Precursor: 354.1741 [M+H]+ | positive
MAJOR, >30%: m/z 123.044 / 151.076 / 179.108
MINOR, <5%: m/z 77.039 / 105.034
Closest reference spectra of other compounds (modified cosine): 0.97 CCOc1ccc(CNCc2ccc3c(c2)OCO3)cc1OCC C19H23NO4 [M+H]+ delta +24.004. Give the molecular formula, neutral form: C18H27NO4S. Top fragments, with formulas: 179.108 C11H15O2+; 151.076 C9H11O2+; 105.034 C7H5O+. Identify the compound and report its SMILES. CCOc1ccc(CN2CCC3CCC(C2)S3(=O)=O)cc1OCC. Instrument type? Bruker timsTOF Pro 2. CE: stepped 20/40/60 eV. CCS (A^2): 187.7.
